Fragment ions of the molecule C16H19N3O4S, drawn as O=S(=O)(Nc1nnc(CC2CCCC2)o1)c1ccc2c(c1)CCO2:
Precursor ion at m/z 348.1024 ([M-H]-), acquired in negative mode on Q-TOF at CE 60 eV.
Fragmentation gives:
<mzs>103.9681 118.0419 119.0496 134.0370 158.0483 159.0558 183.0122 223.0181</mzs>
<intensities>31 41 32 24 21 10 19 100</intensities>
